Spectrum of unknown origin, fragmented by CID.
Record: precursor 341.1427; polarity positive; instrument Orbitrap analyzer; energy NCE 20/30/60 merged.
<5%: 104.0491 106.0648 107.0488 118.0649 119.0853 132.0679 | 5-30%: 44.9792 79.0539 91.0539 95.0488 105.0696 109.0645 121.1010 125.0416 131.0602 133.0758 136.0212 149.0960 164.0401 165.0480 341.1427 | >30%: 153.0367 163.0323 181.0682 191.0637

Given [M+H]+, one obtains M = 341.1427 - 1.0073 = 340.1354 Da.
Mass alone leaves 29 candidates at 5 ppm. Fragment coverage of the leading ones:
C10H16N10O4 -0.5 ppm, 90%
C18H20N4OS -1.1 ppm, 100%
C17H24O5S +2.9 ppm, 64%
C11H17FN10S +3.5 ppm, 69%
C15H21FN4O2S -4.4 ppm, 100%
Tied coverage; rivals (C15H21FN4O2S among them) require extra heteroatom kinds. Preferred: C18H20N4OS, -1.1 ppm, RDBE 11.
MS2 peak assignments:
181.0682 C10H13OS+, loss of C8H8N4
149.0960 C10H13O+, loss of C8H8N4S
121.1010 C9H13+, loss of C9H8N4OS
119.0853 C9H11+, loss of C9H10N4OS
109.0645 C7H9O+, loss of C11H12N4S
105.0696 C8H9+, loss of C10H12N4OS
91.0539 C7H7+, loss of C11H14N4OS
79.0539 C6H7+, loss of C12H14N4OS
44.9792 CHS+, loss of C17H20N4O
Product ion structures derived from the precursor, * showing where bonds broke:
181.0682 *SCCOc1ccc(C)c(C)c1
149.0960 *CCOc1ccc(C)c(C)c1
105.0696 *c1ccc(C)c(C)c1
91.0539 *c1ccc(C)cc1
The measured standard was 5-{[2-(3,4-dimethylphenoxy)ethyl]sulfanyl}-1-(4-methylphenyl)-1H-tetraazole (C18H20N4OS), SMILES Cc1ccc(-n2nnnc2SCCOc2ccc(C)c(C)c2)cc1.
